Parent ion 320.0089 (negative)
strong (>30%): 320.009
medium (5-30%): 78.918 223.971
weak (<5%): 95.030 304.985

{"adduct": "[M-H]-", "formula": "C15H13BrFNO", "fragments": "223.971 C9H7BrNO-; 78.918 Br-", "rdbe": "9", "smiles": "CC(NC(=O)c1ccc(F)cc1)c1ccc(Br)cc1", "instrument": "Orbitrap ID-X", "collision_energy": "NCE 20%"}
